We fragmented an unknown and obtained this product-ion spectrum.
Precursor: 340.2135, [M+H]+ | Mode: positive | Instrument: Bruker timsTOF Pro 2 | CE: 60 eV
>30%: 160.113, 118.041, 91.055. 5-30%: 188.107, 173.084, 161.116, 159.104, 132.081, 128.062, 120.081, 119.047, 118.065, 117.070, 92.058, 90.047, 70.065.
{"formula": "C19H25N5O", "name": "1-[(1-{[4-(pyrrolidine-1-carbonyl)phenyl]methyl}pyrrolidin-2-yl)methyl]-1H-1,2,4-triazole", "smiles": "O=C(c1ccc(CN2CCCC2Cn2cncn2)cc1)N1CCCC1"}
